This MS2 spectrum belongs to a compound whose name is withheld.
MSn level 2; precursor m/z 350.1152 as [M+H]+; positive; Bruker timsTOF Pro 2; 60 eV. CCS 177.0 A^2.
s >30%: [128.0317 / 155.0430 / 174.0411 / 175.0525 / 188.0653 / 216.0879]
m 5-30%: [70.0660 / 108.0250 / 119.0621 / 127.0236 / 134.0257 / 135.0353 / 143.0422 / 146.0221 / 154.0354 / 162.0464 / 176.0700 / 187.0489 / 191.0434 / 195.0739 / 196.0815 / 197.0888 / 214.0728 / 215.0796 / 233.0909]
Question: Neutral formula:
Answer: C14H18F3N3O2S
Question: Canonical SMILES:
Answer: O=S(=O)(c1cnc(N2CCCC2)c(C(F)(F)F)c1)N1CCCC1
Question: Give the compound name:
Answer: 2-(pyrrolidin-1-yl)-5-(pyrrolidine-1-sulfonyl)-3-(trifluoromethyl)pyridine
